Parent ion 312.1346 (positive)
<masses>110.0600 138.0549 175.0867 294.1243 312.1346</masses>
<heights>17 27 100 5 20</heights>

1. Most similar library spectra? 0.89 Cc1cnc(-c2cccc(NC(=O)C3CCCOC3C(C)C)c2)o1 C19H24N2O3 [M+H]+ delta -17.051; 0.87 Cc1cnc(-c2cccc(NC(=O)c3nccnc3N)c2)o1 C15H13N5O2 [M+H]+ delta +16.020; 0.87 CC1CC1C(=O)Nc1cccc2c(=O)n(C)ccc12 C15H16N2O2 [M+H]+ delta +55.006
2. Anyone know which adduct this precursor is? [M+H]+
3. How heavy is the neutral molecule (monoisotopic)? 311.1270
4. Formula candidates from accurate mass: C17H17N3O3 (+1.1 ppm), C10H17N9OS (-1.1 ppm), C12H18ClN7O (+3.8 ppm); 18 CHNOPSFCl formulas within 5 ppm
5. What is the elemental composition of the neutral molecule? C17H17N3O3
6. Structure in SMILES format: Cc1noc(C)c1CC(=O)NCc1cc(-c2ccccc2)on1
7. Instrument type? Orbitrap ID-X
8. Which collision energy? NCE 20%
